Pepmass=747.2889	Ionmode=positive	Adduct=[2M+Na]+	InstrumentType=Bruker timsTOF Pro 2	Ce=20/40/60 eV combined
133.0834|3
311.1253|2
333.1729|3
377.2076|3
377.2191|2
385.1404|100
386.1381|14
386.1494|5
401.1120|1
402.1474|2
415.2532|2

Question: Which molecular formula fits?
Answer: C19H18N6O2
Question: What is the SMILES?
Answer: Cc1cc(C)n(-c2ccc(-c3noc(-c4noc5c4CCCC5)n3)cn2)n1
